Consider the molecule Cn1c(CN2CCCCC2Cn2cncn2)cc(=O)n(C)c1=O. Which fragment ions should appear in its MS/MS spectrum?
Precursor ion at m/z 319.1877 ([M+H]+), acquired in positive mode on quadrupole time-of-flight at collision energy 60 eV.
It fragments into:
Tall [>30%]: [110.097 [C7H12N+] / 125.071 [C6H9N2O+] / 139.086]
Medium [5-30%]: [82.065 [C5H8N+] / 96.045 / 96.081 [C6H10N+] / 134.097 / 163.122]
Collision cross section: 170.5
